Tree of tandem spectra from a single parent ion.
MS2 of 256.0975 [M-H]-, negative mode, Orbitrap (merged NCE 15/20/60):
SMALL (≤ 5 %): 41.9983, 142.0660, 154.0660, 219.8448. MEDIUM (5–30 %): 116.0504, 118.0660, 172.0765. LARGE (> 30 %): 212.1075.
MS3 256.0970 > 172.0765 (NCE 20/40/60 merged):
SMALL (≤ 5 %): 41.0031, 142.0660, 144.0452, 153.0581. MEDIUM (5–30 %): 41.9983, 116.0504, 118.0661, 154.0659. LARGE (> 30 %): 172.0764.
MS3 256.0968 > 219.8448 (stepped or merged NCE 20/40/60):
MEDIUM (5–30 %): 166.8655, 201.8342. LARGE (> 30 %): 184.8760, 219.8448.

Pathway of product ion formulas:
C15H14NO3- -(C4H4O2)-> C11H10NO-
Which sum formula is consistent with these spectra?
C15H15NO3
Compound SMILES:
C1C(C(=O)O)c2ccccc2N1C(=O)C1CC12CC2
